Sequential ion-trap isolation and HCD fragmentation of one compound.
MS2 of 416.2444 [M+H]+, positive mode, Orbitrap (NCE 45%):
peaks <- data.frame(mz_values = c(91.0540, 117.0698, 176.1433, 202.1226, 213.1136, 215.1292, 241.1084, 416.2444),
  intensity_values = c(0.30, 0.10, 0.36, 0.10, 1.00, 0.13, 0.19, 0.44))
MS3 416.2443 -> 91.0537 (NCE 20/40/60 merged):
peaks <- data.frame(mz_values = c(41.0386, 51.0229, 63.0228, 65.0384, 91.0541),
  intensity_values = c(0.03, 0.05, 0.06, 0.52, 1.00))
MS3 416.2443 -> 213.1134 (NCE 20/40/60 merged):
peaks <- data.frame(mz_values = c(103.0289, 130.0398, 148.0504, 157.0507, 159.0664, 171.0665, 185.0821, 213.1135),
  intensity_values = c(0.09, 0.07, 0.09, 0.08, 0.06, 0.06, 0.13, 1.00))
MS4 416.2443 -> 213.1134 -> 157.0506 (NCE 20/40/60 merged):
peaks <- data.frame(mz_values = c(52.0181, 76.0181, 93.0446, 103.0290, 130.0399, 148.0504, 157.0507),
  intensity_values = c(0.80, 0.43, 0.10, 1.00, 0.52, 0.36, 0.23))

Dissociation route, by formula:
C25H30N5O+ -(C18H23N5O)-> C7H7+
C25H30N5O+ -(C13H17NO)-> C12H13N4+ -(C4H8)-> C8H5N4+
Best-fit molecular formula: C25H29N5O
Compound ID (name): 3-(4-BENZYLPIPERIDINE-1-CARBONYL)-1-{PYRIDO[2,3-B]PYRAZIN-7-YL}PIPERIDINE
Structure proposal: O=C(C1CCCN(c2cnc3nccnc3c2)C1)N1CCC(Cc2ccccc2)CC1
